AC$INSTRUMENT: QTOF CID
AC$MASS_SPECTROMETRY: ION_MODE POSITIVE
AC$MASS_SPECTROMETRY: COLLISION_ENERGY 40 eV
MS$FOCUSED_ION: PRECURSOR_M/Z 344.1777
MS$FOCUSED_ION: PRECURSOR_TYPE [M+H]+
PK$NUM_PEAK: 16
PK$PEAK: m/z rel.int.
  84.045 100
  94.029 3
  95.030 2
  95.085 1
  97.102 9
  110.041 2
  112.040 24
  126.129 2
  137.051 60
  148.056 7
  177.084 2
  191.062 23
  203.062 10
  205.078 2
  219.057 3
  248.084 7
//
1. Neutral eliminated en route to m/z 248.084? C7H12
2. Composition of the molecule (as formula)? C19H22FN3O2
3. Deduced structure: O=C1CC(c2nc(-c3ccc(F)cc3)no2)CN1C1CCCCCC1
